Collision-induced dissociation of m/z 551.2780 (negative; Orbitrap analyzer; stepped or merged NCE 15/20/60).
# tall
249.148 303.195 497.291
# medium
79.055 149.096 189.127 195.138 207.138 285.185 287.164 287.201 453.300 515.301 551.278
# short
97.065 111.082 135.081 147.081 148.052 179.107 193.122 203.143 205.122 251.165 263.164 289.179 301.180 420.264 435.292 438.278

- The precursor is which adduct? [M+Cl]-
- What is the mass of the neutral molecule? 516.3087
- Provide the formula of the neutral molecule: C30H44O7
- What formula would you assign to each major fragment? 515.301 C30H43O7-; 497.291 C30H41O6-; 303.195 C19H27O3-; 287.201 C19H27O2-; 285.185 C19H25O2-; 249.148 C15H21O3-; 195.138 C12H19O2-; 79.055 C6H7-
- Natural-product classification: Terpenoids; Triterpenoids; Lanostane, Tirucallane and Euphane triterpenoids
- Title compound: Ganoderic acid B
- Suggested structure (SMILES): CC(CC(=O)CC(C)C1CC(=O)C2(C)C3=C(C(=O)CC12C)C1(C)CCC(O)C(C)(C)C1CC3O)C(=O)O
- From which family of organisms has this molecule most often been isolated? Ganodermataceae
